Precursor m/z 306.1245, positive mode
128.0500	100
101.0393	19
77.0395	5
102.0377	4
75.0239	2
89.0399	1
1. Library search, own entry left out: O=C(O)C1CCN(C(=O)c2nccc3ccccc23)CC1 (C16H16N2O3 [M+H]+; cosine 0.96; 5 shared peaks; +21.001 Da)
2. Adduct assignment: [M+H]+
3. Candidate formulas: C18H15N3O2 (+2.6 ppm), C12H23ClF3NS (-6.4 ppm), C13H15F4N3O (+6.9 ppm); 37 CHNOPSFCl formulas within 10 ppm
4. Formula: C18H15N3O2
5. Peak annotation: 128.0500 C9H6N+, 101.0393 C8H5+, 77.0395 C6H5+
6. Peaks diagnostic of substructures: 77.0395 = phenyl
7. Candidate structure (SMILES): NC(=O)Cc1ccc(NC(=O)c2nccc3ccccc23)cc1
8. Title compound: N-[4-(carbamoylmethyl)phenyl]isoquinoline-1-carboxamide
9. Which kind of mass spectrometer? Bruker timsTOF Pro 2
10. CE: 60 eV
11. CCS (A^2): 167.7
